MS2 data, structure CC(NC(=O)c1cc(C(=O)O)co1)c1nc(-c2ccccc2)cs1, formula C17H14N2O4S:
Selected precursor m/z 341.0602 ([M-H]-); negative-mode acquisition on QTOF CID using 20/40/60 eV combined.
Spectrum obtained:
strong (30-100%) at m/z 297.0699 [C16H13N2O2S-], 160.0221 [C9H6NS-], 120.0446 [C7H6NO-].
medium (5-30%) at m/z 92.0502 [C6H6N-], 269.0749 [C15H13N2OS-], 133.0115, 235.0882, 263.0834, 253.0820 [C15H13N2S-], 282.0448 [C15H10N2O2S-].
weak (0-5%) at m/z 341.0582 [C17H13N2O4S-], 119.0624.
Ion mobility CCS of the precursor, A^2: 210.0
